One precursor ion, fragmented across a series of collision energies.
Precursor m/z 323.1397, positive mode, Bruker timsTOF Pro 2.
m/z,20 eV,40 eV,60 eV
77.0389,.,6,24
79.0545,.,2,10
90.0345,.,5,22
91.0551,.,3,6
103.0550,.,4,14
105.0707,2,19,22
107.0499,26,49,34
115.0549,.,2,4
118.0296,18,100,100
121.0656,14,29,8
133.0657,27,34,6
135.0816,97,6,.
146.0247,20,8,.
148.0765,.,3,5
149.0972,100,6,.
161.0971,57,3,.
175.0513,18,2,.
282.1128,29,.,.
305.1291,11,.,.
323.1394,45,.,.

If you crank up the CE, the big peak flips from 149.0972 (C10H13O+) to 118.0296 (C7H4NO+).
{"adduct": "[M+H]+", "fragments": "305.1291 C19H17N2O2+, 175.0513 C9H7N2O2+, 161.0971 C11H13O+, 149.0972 C10H13O+, 146.0247 C8H4NO2+, 135.0816 C9H11O+, 133.0657 C9H9O+, 121.0656 C8H9O+", "formula": "C19H18N2O3", "smiles": "CCOc1ccc(C2CC2NC(=O)c2nccc3occc23)cc1"}
